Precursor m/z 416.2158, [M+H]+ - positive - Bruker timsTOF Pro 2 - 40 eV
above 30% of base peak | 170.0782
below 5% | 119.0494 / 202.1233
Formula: C23H27F2N3O2
Smiles: CN(C)C(C(=O)NCc1cccc(C(=O)N2CCCCC2)c1)c1c(F)cccc1F
